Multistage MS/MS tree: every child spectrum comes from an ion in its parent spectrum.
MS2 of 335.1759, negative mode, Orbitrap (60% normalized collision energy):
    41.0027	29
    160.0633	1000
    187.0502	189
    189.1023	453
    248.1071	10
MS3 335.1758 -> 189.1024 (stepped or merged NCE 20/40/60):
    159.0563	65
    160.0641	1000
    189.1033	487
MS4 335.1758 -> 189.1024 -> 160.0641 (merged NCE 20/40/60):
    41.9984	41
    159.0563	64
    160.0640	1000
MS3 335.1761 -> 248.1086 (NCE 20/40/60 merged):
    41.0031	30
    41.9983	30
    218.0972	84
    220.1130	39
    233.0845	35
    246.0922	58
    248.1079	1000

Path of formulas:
C21H23N2O2- -(C10H10O)-> C11H13N2O- -(C2H5)-> C9H8N2O-
C21H23N2O2- -(C4H9NO)-> C17H14NO-
Adduct	[M-H]-
Formula	C21H24N2O2
Name	N-(1-ethyl-2-oxo-1,2,3,4-tetrahydroquinolin-6-yl)-4-phenylbutanamide
Smiles	CCN1C(=O)CCc2cc(NC(=O)CCCc3ccccc3)ccc21
